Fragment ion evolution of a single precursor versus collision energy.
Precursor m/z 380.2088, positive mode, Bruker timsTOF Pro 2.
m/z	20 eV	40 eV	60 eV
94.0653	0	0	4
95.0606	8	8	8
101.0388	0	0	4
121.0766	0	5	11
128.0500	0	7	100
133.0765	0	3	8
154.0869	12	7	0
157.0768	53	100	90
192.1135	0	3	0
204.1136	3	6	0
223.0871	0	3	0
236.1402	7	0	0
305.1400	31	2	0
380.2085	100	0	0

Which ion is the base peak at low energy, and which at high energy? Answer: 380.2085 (C21H26N5O2+) and 128.0500 (C9H6N+), respectively.
{"adduct": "[M+H]+", "fragments": "305.1400 C18H17N4O+, 157.0768 C10H9N2+, 154.0869 C8H12NO2+, 128.0500 C9H6N+, 121.0766 C7H9N2+", "formula": "C21H25N5O2", "smiles": "COCCN1C(=O)CC(CNc2ccc3ccccc3n2)C1c1cnn(C)c1"}
